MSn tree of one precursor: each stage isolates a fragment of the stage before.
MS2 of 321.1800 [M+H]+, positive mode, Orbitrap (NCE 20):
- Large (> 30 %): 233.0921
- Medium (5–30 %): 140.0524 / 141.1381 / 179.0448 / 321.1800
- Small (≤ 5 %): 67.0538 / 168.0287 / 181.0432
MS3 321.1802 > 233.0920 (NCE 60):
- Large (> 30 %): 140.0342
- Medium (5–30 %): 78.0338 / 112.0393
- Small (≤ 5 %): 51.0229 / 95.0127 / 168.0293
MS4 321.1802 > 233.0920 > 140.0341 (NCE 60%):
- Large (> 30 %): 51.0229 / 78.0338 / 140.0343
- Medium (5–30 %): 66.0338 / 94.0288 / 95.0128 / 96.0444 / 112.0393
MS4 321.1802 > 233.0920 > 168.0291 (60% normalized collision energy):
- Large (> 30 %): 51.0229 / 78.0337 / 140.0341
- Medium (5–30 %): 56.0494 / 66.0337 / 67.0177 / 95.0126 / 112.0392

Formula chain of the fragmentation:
C17H25N2O4+ -(C5H12O)-> C12H13N2O3+
{"formula": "C17H24N2O4", "smiles": "CC(C)CCOC1CCN(C(=O)c2ccc(C(=O)O)cn2)CC1"}
